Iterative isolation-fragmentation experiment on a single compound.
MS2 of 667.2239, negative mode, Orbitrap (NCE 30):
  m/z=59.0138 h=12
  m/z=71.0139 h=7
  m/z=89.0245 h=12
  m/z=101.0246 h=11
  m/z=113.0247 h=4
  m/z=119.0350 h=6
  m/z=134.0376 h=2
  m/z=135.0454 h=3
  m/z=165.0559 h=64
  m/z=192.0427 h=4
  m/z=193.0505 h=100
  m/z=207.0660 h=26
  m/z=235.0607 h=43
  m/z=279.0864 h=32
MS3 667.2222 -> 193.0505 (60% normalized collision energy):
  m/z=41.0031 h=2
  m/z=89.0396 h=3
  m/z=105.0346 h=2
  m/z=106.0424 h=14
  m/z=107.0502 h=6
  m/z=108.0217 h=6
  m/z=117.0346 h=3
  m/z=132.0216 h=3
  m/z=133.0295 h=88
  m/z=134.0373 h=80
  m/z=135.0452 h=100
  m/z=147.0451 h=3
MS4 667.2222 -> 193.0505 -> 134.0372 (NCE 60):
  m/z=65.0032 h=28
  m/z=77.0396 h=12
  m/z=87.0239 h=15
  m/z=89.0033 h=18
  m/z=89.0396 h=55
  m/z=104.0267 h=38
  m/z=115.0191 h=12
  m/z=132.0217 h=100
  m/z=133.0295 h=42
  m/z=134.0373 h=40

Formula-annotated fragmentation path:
C31H39O16- -(C21H30O12)-> C10H9O4- -(C2H3O2)-> C8H6O2-
Q: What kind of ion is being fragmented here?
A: [M-H]-
Q: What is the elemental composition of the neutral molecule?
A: C31H40O16
Q: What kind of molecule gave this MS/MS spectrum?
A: Terpene glycosides
Q: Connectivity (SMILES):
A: COc1ccc(C=CC(=O)OC2C(C)OC(OC3C=C(CO)C4C(OC5OC(CO)C(O)C(O)C5O)OC=CC34)C(O)C2O)cc1O
Q: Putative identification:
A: Scropheanoside I
